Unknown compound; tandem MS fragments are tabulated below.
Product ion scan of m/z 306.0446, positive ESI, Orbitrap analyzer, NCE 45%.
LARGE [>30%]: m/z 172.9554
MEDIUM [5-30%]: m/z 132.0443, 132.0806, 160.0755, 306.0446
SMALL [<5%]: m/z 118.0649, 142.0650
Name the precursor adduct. [M+H]+. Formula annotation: C16H13Cl2NO. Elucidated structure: O=C(c1c(Cl)cccc1Cl)N1CCCc2ccccc21.
